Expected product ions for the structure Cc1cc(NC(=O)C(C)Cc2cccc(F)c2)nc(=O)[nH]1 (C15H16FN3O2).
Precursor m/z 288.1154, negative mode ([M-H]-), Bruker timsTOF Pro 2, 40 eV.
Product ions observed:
[[81.046,45]  [124.052,100]  [178.062,4]  [205.078,8]  [245.109,6]]
